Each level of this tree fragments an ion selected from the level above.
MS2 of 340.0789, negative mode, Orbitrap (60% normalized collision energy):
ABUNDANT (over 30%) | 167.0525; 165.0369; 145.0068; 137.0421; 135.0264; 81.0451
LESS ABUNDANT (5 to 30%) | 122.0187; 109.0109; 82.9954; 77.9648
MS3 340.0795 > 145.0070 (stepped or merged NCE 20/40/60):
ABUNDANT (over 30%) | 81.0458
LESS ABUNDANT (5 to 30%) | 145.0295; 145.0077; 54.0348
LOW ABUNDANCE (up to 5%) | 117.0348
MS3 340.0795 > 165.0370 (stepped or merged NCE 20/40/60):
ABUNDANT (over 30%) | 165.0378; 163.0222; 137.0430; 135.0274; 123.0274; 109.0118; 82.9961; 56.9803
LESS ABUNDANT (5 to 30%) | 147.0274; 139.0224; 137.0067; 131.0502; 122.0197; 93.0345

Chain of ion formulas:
C14H18N3O3S2- -(C10H13NOS)-> C4H5N2O2S-
C14H18N3O3S2- -(C5H9N3O2S)-> C9H9OS-
{"adduct": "[M-H]-", "formula": "C14H19N3O3S2", "smiles": "c1(C2(CNS(=O)(=O)c3cnn(C)c3)CCOCC2)cccs1"}
